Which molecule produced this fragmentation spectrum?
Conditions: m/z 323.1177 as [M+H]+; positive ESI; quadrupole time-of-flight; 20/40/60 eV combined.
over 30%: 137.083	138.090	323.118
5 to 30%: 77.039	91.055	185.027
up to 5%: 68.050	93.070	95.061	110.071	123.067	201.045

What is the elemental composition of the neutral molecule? C14H18N4O3S. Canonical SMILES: COc1ccc(C)cc1S(=O)(=O)Nc1nc(C2CC2)nn1C.
